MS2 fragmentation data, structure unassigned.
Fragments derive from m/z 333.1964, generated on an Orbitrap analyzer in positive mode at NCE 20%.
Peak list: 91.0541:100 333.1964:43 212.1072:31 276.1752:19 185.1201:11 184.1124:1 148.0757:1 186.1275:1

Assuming [M+H]+, subtracting the adduct gives 333.1964 - 1.0073 = 332.1891 Da for the neutral.
14 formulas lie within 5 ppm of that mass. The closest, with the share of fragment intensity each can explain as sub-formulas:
C22H24N2O +0.8 ppm, 100%
C12H22F2N8O +2.0 ppm, 100%
C19H25FN2O2 -2.7 ppm, 88%
Tied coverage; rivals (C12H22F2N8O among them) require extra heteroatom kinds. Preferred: C22H24N2O, +0.8 ppm, RDBE 12.
What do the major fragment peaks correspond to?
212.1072 C14H14NO+, loss of C8H11N
185.1201 C13H15N+, loss of C9H10NO
91.0541 C7H7+, loss of C15H18N2O; benzyl/tropylium
Fragment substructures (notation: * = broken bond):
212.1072 *C(=O)c1cc(-c2ccc(C)c(C)c2)[nH]c1C
185.1201 *c1cc(-c2ccc(C)c(C)c2)[nH]c1C
91.0541 *Cc1ccccc1
Top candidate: N-benzyl-5-(3,4-dimethylphenyl)-N,2-dimethyl-1H-pyrrole-3-carboxamide, C22H24N2O, SMILES Cc1ccc(-c2cc(C(=O)N(C)Cc3ccccc3)c(C)[nH]2)cc1C
